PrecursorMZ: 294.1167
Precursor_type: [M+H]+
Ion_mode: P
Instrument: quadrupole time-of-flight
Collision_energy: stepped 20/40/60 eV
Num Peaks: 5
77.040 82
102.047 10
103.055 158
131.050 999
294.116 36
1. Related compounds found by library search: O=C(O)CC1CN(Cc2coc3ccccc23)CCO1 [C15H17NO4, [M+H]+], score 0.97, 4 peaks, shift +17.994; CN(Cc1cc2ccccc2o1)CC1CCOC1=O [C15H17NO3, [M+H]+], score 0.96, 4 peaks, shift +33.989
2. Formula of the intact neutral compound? C15H19NO3S
3. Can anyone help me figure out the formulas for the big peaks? 131.050 C9H7O+, 103.055 C8H7+, 77.040 C6H5+
4. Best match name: 4-[(1-benzofuran-3-yl)methyl]-7-methyl-1lambda6,4-thiazepane-1,1-dione
5. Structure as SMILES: c1ccc2occ(CN3CCC(C)S(=O)(=O)CC3)c2c1
